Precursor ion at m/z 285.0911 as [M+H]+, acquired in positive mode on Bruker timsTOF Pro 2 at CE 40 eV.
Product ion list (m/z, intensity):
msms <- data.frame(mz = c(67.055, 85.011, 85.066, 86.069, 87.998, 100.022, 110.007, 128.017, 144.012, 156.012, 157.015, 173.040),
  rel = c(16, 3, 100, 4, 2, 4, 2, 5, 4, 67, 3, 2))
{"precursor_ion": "C12H17N2O4S+", "formula": "C12H16N2O4S", "smiles": "Cc1nc(CNC(=O)C2CCCCO2)sc1C(=O)O"}
